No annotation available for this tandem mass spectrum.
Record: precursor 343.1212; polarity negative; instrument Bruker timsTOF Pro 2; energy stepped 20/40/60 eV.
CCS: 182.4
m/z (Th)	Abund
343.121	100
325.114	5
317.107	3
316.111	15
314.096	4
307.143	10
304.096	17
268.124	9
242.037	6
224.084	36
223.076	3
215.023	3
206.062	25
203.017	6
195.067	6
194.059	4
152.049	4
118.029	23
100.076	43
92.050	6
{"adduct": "[M-H]-", "formula": "C19H21ClN2O2", "smiles": "C#CCN(CC#C)C(=O)c1cc(CNC(=O)C(C)(C)C)ccc1Cl"}
